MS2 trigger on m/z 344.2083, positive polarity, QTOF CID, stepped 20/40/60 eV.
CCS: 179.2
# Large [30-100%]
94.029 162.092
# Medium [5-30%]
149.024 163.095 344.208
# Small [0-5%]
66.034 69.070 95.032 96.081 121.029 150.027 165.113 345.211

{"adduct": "[M+H]+", "formula": "C18H25N5O2", "smiles": "C1CCC(n2cccc2C(=O)N2CCCC(O)(Cn3ccnn3)C2)C1", "name": "1-(1-cyclopentyl-1H-pyrrole-2-carbonyl)-3-[(1H-1,2,3-triazol-1-yl)methyl]piperidin-3-ol"}
